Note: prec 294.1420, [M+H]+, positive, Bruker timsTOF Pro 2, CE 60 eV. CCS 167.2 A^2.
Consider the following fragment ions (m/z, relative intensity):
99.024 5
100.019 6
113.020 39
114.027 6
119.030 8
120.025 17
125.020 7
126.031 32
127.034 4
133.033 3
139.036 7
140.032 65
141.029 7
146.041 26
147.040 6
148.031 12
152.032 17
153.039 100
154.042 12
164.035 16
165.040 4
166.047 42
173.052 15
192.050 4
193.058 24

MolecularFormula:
C15H17F2N3O
Propose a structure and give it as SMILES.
OC1CCN(Cc2ccn(-c3ccc(F)cc3F)n2)CC1
